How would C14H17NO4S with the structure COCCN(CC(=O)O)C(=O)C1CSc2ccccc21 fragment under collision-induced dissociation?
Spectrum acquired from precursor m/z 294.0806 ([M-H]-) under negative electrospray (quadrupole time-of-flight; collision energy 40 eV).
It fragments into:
major, >30% | 132.0672 / 163.0231
moderate, 5-30% | 135.0272 / 133.0123
minor, <5% | 100.0399 / 162.0137
CCS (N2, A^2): 170.3
